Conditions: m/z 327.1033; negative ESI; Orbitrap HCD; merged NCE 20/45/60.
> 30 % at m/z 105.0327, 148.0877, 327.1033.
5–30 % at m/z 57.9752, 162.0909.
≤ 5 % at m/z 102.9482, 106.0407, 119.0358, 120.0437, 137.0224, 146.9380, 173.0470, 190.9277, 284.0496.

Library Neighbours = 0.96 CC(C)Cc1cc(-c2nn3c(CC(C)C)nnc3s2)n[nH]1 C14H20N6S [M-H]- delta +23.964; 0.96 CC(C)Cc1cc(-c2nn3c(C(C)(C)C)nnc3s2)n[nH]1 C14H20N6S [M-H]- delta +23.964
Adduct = [M-H]-
Neutral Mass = 328.1106
Formula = C15H16N6OS
Groups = furan, pyrazole
Smiles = Cc1occc1-c1nnc2sc(-c3cc(CC(C)C)[nH]n3)nn12
